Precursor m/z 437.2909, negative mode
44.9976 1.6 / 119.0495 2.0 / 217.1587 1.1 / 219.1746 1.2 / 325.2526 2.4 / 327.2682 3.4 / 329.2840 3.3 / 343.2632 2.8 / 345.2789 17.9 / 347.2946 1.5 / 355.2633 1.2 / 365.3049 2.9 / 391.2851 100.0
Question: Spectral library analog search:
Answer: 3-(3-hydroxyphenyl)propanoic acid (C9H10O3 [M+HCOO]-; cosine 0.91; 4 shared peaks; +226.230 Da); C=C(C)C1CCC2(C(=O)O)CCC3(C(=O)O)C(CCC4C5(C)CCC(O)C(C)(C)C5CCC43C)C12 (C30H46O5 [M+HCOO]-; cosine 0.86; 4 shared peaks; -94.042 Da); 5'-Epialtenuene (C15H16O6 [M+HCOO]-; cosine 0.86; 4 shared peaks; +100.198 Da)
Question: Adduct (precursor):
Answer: [M+HCOO]-
Question: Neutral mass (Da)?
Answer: 392.2927
Question: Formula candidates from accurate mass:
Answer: C24H40O4 (+0.1 ppm), C18H41N4O3P (+2.7 ppm), C25H41FS (+3.6 ppm); 10 CHNOPSFCl formulas within 5 ppm
Question: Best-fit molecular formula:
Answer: C24H40O4
Question: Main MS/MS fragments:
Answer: 391.2851 C24H39O4-; 345.2789 C23H37O2-; 329.2840 C23H37O-; 327.2682 C23H35O-
Question: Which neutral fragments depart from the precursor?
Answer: CH2O2 (formic acid from the adduct) to 391.2851
Question: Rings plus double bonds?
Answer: 5
Question: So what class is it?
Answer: Lipids and lipid-like molecules > Steroids and steroid derivatives
Question: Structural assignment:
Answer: CC(CCC(=O)O)C1CCC2C3C(O)CC4CCCCC4(C)C3CC(O)C12C
Question: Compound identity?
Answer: Isodeoxycholic acid
Question: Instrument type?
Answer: Orbitrap ID-X
Question: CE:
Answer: stepped or merged NCE 15/20/60
